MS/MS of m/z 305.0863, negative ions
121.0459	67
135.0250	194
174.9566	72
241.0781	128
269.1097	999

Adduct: [M+Cl]-
Neutral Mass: 270.1168
Candidate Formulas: C16H15FN2O (+0.2 ppm), C9H23N2O3PS (+0.7 ppm), C6H13F3N8O (+1.7 ppm); 9 CHNOPSFCl formulas within 5 ppm
Formula: C16H15FN2O
Fragments: 269.1097 C16H14FN2O-, 241.0781 C14H10FN2O-, 135.0250 C8H4FO-, 121.0459 C8H6F-
Smiles: C1CCC1(C(=O)Nc1ccncc1)c1ccc(F)cc1
Instrument: Orbitrap ID-X, MSn scans merged into one pseudo-MS2
Collision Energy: merged NCE 15/20/40/60
